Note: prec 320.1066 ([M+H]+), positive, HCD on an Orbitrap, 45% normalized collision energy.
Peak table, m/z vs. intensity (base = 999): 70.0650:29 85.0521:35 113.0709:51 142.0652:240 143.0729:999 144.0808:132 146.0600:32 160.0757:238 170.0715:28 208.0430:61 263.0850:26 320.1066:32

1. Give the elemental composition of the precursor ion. C15H18N3O3S+
2. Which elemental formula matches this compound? C15H17N3O3S
3. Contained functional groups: lactam; sulfonamide; benzene ring; pyridine
4. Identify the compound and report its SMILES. Cc1ccc(S(=O)(=O)N(C)C2CCNC2=O)c2cccnc12
